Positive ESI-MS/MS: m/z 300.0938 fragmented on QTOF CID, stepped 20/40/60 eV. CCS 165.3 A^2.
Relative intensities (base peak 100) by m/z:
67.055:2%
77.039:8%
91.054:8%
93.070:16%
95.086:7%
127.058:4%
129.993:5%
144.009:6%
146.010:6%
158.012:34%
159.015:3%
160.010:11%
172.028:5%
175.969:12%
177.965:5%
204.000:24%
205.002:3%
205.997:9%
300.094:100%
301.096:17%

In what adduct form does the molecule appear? [M+H]+
Fragment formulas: 204.000 C6H7ClN3OS+; 158.012 C5H5ClN3O+; 93.070 C7H9+
Proposed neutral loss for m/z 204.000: C7H12
Assigned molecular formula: C13H18ClN3OS
Detected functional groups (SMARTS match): aniline nitrogen, thioether, aryl chloride
Putative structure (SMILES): O=c1[nH]ncc(N2CCSC3(CCCCC3)C2)c1Cl
